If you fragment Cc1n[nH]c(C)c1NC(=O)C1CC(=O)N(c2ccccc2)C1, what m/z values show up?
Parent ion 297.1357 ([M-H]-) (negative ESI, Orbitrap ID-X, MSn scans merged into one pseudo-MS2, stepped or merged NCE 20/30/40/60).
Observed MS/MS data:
strong (>30%): 192.078 164.083
medium (5-30%): 297.136 204.078 148.088 136.052 110.072 82.030 70.030 41.998
weak (<5%): 55.019 52.019
